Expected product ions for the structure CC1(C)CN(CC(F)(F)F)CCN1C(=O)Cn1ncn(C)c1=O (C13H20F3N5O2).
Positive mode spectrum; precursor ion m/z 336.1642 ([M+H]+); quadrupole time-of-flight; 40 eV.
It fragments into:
Mass, abundance, label
72.045, 12, C3H6NO+
99.055, 25, 
112.051, 100, C4H6N3O+
126.066, 2, 
140.083, 5, 
154.048, 7, 
183.088, 28, C7H11N4O2+
